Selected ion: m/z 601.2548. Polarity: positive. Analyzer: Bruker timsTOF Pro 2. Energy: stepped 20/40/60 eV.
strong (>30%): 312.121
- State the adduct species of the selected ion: [2M+Na]+
- Monoisotopic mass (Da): 289.1314
- Top-ranked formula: C16H19NO4
- Proposed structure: CC(c1cc2ccccc2o1)N(C)C(=O)CCCC(=O)O
